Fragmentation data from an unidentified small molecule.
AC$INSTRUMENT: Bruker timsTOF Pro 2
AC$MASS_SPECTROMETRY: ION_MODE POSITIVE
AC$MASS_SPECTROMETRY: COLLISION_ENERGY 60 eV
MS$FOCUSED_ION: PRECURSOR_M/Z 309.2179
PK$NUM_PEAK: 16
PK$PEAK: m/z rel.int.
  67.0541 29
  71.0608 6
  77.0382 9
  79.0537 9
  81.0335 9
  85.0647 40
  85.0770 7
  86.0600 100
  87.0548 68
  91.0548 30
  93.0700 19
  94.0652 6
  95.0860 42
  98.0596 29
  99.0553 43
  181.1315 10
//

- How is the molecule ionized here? [M+H]+
- Which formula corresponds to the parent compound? C17H28N2O3
- DBE: 5
- Inferred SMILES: COC(C(=O)N1CCN(C(C)=O)C2(CCCCC2)C1)C1CC1
- What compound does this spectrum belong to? 1-{1-acetyl-1,4-diazaspiro[5.5]undecan-4-yl}-2-cyclopropyl-2-methoxyethan-1-one
